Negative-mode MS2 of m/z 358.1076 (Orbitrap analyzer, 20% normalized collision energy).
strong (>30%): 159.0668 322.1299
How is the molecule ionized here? [M+Cl]-. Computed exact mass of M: 323.1382. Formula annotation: C17H17N5O2. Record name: 3-cyclopropyl-N-(4-methoxy-2-methylphenyl)-[1,2,4]triazolo[4,3-b]pyridazine-6-carboxamide. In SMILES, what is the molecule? COc1ccc(NC(=O)c2ccc3nnc(C4CC4)n3n2)c(C)c1.
